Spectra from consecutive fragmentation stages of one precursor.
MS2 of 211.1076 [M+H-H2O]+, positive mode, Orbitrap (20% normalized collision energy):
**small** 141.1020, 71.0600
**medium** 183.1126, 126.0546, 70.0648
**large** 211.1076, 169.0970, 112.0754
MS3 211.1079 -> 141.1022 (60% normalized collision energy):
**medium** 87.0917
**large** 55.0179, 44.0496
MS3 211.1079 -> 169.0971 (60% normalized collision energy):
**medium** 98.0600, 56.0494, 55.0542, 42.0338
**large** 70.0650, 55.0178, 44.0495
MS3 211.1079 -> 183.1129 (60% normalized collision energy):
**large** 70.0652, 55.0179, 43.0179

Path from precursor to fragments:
C10H15N2O3+ -(C3H2O2)-> C7H13N2O+
C10H15N2O3+ -(C2H2O)-> C8H13N2O2+
C10H15N2O3+ -(CO)-> C9H15N2O2+
1. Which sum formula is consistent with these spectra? C10H16N2O4
2. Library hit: 4-(4-acetylpiperazin-1-yl)-4-oxobutanoic acid
3. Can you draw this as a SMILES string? CC(=O)N1CCN(C(=O)CCC(=O)O)CC1
